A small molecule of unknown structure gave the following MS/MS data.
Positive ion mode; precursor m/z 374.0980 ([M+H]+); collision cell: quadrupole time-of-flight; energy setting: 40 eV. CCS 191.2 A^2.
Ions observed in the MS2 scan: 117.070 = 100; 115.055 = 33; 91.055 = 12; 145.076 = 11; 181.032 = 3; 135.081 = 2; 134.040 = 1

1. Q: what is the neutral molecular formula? C18H16FN3O3S
2. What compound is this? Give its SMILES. Cc1ccc(F)cc1-c1nnc(NS(=O)(=O)c2ccc3c(c2)CCC3)o1
